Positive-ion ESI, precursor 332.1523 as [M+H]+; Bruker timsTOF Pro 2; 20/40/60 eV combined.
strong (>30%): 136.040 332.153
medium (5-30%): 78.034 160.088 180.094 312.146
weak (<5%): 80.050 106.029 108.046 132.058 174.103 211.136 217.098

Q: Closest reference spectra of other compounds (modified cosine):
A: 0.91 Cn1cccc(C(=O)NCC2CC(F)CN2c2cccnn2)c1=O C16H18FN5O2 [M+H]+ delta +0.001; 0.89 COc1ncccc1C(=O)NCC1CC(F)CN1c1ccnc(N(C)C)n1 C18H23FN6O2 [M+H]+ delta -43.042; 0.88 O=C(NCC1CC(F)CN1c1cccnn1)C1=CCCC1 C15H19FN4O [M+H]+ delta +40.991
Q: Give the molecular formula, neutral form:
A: C16H18FN5O2
Q: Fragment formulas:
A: 312.146 C16H18N5O2+; 180.094 C9H11FN3+; 136.040 C7H6NO2+
Q: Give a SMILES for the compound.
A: C1C(F)CC(CNC(=O)c2cccnc2OC)N1c1cccnn1
